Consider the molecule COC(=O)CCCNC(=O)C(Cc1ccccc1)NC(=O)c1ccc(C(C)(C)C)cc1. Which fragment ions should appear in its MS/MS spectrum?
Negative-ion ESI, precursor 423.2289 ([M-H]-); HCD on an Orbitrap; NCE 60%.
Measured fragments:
productMz=41.998, intensity=99, assignment=CNO-
productMz=82.029, intensity=8, assignment=C4H4NO-
productMz=84.045, intensity=100, assignment=C4H6NO-
productMz=116.050, intensity=6, assignment=C8H6N-
productMz=119.049, intensity=17
productMz=156.081, intensity=14, assignment=C11H10N-
productMz=159.080, intensity=4, assignment=C11H11O-
productMz=171.104, intensity=10
productMz=176.107, intensity=12, assignment=C11H14NO-
productMz=186.091, intensity=17, assignment=C12H12NO-
productMz=187.099, intensity=10
productMz=214.086, intensity=8, assignment=C13H12NO2-
productMz=306.148, intensity=4, assignment=C20H20NO2-
